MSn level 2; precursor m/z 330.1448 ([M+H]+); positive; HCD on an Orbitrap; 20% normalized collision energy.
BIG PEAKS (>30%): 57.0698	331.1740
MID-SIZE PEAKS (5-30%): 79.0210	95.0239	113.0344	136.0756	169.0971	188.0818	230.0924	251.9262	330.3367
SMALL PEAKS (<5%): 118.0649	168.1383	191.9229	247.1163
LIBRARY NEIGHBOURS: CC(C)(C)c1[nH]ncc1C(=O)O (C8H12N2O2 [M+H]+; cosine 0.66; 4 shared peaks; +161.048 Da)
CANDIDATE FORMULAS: C17H19N3O4 (-0.1 ppm), C15H21F2N3OS (+0.6 ppm), C12H20ClN7O2 (+2.5 ppm); 23 CHNOPSFCl formulas within 5 ppm
FORMULA: C17H19N3O4
PRECURSOR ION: C17H20N3O4+
DIAGNOSTIC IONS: 57.0698 = butyl cation
RDBE: 10
GROUPS: amide; ketone; benzene ring; pyrazole
SMILES: CC(=O)c1ccc(NC(=O)c2ccn(C(=O)OCC(C)C)n2)cc1
